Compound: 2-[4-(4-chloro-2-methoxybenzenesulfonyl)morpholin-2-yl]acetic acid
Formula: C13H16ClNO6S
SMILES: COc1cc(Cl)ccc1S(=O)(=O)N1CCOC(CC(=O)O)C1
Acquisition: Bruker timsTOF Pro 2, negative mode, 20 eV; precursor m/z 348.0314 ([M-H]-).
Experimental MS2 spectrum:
strong (>30%): 264.0102 [C9H11ClNO4S-]
medium (5-30%): 190.9584 [C6H4ClO3S-] 204.9739 [C7H6ClO3S-] 231.9841 [C8H7ClNO3S-] 348.0327 [C13H15ClNO6S-]
